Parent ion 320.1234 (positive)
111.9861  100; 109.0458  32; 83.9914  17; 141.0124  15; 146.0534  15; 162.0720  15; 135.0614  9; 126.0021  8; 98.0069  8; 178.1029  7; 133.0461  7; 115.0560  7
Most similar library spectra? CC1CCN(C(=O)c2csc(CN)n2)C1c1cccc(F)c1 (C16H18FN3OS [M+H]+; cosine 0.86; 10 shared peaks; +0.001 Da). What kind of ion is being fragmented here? [M+H]+. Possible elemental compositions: C11H21F3NO4P (+0.3 ppm), C13H19F2N3O2S (-1.5 ppm), C16H18FN3OS (+2.1 ppm), C8H14F5N7O (-5.9 ppm); 48 CHNOPSFCl formulas within 10 ppm. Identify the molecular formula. C16H18FN3OS. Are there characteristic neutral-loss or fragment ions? 109.0458 = fluorobenzyl. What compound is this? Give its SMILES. CC1CC(c2ccc(F)cc2)CN1C(=O)c1csc(CN)n1. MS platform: Bruker timsTOF Pro 2. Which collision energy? 60 eV. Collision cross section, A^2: 176.6.
